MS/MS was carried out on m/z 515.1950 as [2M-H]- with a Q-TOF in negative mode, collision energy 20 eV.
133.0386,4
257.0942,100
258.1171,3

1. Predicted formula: C14H14N2O3
2. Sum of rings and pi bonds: 9
